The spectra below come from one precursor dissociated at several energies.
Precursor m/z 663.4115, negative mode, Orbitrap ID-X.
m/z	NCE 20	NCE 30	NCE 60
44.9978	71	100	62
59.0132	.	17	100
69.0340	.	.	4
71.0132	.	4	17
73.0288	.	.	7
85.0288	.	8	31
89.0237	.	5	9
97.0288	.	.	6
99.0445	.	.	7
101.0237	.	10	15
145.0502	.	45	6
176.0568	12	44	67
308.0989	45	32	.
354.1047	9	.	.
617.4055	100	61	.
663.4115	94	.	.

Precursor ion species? [M+HCOO]-. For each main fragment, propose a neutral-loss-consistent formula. 617.4055 C36H57O8-, 145.0502 C6H9O4-, 44.9978 CHO2-. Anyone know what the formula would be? C36H58O8. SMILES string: CC1OC(OC2CCC3(C)C(CCC4(C)C3C=CC3=C5CC(C)(C)CCC5(CO)C(O)CC34C)C2(C)CO)C(O)C(O)C1O. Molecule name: Prosapogenin D.
